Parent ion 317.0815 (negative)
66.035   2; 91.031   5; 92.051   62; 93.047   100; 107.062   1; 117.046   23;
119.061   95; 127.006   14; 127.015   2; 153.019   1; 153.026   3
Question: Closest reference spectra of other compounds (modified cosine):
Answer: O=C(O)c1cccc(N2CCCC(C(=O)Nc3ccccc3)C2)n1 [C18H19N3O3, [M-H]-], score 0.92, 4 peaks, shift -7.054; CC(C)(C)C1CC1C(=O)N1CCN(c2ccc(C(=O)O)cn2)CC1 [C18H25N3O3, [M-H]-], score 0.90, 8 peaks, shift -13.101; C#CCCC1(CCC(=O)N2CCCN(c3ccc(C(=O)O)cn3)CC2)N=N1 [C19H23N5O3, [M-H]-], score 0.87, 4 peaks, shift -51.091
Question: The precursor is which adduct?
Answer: [M-H]-
Question: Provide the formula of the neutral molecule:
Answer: C15H15ClN4O2
Question: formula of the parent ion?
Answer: C15H14ClN4O2-
Question: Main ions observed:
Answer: 119.061 C7H7N2-; 117.046 C7H5N2-; 93.047 C5H5N2-
Question: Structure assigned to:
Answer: 6-[4-(5-chloropyridin-2-yl)piperazin-1-yl]pyridine-2-carboxylic acid
Question: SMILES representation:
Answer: O=C(O)c1cccc(N2CCN(c3ccc(Cl)cn3)CC2)n1
Question: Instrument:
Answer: Bruker timsTOF Pro 2
Question: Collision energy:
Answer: 60 eV
Question: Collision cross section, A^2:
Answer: 181.9
